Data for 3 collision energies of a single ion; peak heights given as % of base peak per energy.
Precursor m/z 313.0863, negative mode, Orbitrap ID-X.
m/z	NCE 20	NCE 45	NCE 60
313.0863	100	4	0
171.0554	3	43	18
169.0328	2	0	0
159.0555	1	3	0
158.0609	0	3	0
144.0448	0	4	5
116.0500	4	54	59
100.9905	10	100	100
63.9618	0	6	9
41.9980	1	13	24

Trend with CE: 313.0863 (C16H14ClN4O-) dominant early, 100.9905 (C3H2ClN2-) dominant late.
adduct	[M-H]-
formula	C16H15ClN4O
smiles	O=C(c1cc2ccccc2[nH]1)N1CC(Cn2cc(Cl)cn2)C1
